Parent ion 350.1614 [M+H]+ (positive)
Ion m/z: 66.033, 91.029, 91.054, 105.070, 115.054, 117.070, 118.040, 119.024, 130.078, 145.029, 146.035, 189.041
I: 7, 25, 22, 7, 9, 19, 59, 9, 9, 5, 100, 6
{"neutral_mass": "349.1539", "formula": "C19H19N5O2", "precursor_ion": "C19H20N5O2+", "fragments": "146.035 C7H4N3O+; 130.078 C10H10+; 118.040 C6H4N3+; 117.070 C9H9+; 91.054 C7H7+", "groups": "amide; benzene ring; pyrazole; pyrimidine", "smiles": "CC1CC1C(NC(=O)c1ccnc2c(C(N)=O)cnn12)c1ccccc1", "instrument": "Bruker timsTOF Pro 2", "collision_energy": "60 eV", "ccs": "192.4"}
